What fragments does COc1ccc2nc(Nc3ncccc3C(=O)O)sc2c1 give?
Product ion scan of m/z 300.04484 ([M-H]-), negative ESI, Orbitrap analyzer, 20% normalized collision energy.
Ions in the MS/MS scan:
300.04419 <100> = C14H10N3O3S-;
179.02832 <16> = C8H7N2OS-;
285.02103 <12> = C13H7N3O3S-;
94.02972 <3> = C5H4NO-
